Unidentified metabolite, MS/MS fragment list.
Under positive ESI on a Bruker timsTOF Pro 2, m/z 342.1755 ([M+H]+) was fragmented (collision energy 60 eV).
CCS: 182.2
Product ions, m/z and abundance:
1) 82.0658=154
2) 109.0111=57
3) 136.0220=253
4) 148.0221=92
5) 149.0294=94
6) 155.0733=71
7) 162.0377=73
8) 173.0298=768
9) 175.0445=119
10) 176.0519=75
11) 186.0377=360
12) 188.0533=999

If [M+H]+ is correct, the neutral compound is 342.1755 - 1.0073 = 341.1682 Da.
Formula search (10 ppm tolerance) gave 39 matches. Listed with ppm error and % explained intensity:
C15H24FN5OS -1.0 ppm, 82%
C12H22F3N5O3 +2.2 ppm, 85%
C18H23N5S +2.4 ppm, 91%
C18H23N5S was retained as the molecular formula: +2.4 ppm, RDBE 10, best fragment agreement.
Formulas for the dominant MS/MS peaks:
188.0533 C11H10NS+, loss of C7H14N4
186.0377 C11H8NS+, loss of C7H16N4
173.0298 C10H7NS+, loss of C8H17N4
136.0220 C7H6NS+, loss of C11H18N4
82.0658 C5H8N+, loss of C13H16N4S
Fragment-to-structure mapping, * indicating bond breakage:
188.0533 *CCCC(*)c1nc2ccccc2s1
186.0377 *CCCC(*)c1nc2ccccc2s1
173.0298 *CCC(*)c1nc2ccccc2s1
136.0220 *c1nc2ccccc2s1
The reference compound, CCCn1c(C)nnc1CN1CCCC1c1nc2ccccc2s1, has the formula C18H23N5S.
